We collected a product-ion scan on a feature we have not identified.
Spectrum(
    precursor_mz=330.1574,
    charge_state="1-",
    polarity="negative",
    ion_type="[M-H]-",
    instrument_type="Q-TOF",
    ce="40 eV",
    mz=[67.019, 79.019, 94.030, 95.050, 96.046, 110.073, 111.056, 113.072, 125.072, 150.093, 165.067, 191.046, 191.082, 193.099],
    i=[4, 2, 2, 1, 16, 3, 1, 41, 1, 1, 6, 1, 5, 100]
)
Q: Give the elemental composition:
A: C16H21N5O3
Q: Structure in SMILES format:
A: Cc1cc(NC(=O)N2CCCC2C(=O)NCc2ccco2)n(C)n1
